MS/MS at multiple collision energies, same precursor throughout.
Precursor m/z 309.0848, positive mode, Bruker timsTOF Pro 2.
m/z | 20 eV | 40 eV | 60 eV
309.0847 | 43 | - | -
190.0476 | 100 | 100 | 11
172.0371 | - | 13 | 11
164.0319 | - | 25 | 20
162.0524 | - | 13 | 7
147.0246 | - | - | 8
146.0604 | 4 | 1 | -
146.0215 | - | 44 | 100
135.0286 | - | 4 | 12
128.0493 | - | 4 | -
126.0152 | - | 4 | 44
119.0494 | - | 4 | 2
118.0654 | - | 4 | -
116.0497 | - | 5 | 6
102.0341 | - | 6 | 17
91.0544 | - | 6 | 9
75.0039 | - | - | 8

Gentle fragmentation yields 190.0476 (C8H7F3NO+) as the main ion, while stronger fragmentation makes 146.0215 (C6H3F3N+) the main ion.
{"adduct": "[M+H]+", "fragments": "190.0476 C8H7F3NO+; 172.0371 C8H5F3N+; 164.0319 C6H5F3NO+; 162.0524 C7H7F3N+; 146.0215 C6H3F3N+; 135.0286 C5H4F3N+; 126.0152 C6H2F2N+; 102.0341 C7H4N+", "formula": "C15H11F3N2O2", "smiles": "N#Cc1ccc(OCCn2cc(C(F)(F)F)ccc2=O)cc1"}
